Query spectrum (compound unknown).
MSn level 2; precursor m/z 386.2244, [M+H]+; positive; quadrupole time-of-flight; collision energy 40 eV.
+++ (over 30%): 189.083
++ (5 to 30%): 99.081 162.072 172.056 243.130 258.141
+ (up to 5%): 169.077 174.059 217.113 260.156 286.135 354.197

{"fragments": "258.141 C15H17FN3+; 243.130 C15H16FN2+; 189.083 C11H10FN2+", "formula": "C22H28FN3O2", "rdbe": "10", "smiles": "c1(F)ccc(-n2ncc3c2CC(C)(C)CN(C(=O)CC2(COC)CC2)C3)cc1"}
